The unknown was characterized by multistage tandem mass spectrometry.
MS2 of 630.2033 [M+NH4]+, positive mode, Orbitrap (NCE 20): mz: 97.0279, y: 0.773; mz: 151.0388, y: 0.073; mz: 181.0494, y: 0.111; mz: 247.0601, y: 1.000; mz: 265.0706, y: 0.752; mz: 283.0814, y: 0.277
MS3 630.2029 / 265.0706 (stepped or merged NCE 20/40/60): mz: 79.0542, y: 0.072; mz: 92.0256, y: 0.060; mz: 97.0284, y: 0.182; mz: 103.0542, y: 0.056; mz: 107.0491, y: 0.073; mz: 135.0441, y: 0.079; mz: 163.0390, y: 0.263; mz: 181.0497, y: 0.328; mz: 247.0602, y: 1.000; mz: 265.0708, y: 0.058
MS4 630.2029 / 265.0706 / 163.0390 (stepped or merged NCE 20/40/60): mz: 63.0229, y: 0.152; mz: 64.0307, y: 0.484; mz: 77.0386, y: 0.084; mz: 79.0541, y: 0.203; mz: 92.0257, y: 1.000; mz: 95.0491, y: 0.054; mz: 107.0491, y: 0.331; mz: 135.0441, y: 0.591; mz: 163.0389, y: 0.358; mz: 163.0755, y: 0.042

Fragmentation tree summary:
C27H36NO16+, minus C14H23NO10 gives C13H13O6+, minus C4H6O3 gives C9H7O3+
FORMULA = C27H32O16
CLASS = Phenylpropanoids and polyketides > Tannins > Hydrolyzable tannins
SMILES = COc1cc(C(=O)OCC2(O)COC(OC3C(Oc4ccc(C(=O)O)cc4OC)OC(CO)C(O)C3O)C2O)ccc1O
